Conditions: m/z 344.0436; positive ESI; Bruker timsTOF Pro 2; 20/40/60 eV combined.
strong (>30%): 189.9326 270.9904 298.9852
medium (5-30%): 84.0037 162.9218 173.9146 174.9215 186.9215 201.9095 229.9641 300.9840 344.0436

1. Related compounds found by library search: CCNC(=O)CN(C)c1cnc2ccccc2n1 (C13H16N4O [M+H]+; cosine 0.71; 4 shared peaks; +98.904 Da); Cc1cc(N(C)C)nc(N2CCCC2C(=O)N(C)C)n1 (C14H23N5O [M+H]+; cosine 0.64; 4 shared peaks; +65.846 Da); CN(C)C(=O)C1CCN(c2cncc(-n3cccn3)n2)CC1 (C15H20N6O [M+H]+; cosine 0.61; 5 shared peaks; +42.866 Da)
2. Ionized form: [M+H]+
3. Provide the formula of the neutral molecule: C13H18BrN3OS
4. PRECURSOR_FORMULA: C13H19BrN3OS+
5. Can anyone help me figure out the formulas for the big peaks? 298.9852 C11H12BrN2OS+; 270.9904 C10H12BrN2S+; 229.9641 C8H9BrNS+; 189.9326 C5H5BrNS+; 174.9215 C5H4BrS+
6. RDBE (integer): 6
7. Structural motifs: amide; tertiary amine; nitrile; thiophene; aryl bromide
8. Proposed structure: CCC(CC#N)NC(=O)C(c1cc(Br)cs1)N(C)C
